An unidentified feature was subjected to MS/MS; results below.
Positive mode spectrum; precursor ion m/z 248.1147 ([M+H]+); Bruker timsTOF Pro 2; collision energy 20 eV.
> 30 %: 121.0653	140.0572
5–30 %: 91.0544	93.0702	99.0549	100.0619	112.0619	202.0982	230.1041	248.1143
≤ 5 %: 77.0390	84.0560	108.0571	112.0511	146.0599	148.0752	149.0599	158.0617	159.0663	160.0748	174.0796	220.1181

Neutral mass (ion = [M+H]+): 248.1147 - 1.0073 = 247.1074 Da.
Q: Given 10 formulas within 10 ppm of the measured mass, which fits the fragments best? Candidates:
C11H13N5O2 +2.0 ppm, 99%
C8H14FN5O3 -2.6 ppm, 97%
C6H14ClN9 +5.5 ppm, 75%
Tie-break: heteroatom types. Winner C11H13N5O2 (+2.0 ppm, RDBE 8); runner-up C8H14FN5O3 needs more element kinds.
Going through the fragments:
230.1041 C11H12N5O+, loss of water (H2O)
140.0572 C4H6N5O+, loss of C7H8O
121.0653 C8H9O+, loss of C3H5N5O
112.0619 C3H6N5+, loss of C8H8O2
100.0619 C2H6N5+, loss of C9H8O2
93.0702 C7H9+, loss of C4H5N5O2
91.0544 C7H7+, loss of C4H7N5O2
Substructure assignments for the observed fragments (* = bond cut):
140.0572 *CC(=O)Nc1nnn(C)n1
121.0653 *COc1ccc(C)cc1
100.0619 *Nc1nnn(C)n1
93.0702 *c1ccc(C)cc1
Final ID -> Cc1ccc(OCC(=O)Nc2nnn(C)n2)cc1 | C11H13N5O2
